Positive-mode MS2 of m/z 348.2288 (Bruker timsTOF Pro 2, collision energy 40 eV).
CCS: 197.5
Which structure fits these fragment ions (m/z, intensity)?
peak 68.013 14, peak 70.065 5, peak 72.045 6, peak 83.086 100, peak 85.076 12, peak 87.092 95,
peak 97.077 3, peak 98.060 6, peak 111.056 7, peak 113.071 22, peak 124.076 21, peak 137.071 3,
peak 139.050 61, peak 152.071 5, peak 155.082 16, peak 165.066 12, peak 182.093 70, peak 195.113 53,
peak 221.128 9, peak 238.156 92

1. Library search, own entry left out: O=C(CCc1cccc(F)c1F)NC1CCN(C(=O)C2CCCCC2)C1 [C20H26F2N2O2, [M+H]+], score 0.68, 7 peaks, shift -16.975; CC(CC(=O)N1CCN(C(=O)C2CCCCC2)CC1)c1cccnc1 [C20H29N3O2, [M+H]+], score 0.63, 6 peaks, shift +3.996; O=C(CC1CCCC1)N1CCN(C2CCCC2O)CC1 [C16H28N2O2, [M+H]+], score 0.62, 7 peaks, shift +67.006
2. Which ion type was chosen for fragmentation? [M+H]+
3. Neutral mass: 347.2209
4. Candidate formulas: C12H29N9OS (-0.2 ppm), C16H30FN3O4 (-1.5 ppm), C19H29N3O3 (+1.8 ppm), C9H27F2N9O3 (+3.0 ppm), C24H29NO (-9.8 ppm); 20 CHNOPSFCl formulas within 10 ppm
5. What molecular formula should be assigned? C19H29N3O3
6. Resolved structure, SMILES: CCC(C)c1cc(C(=O)N2CCN(C(=O)CC3CCCC3)CC2)on1
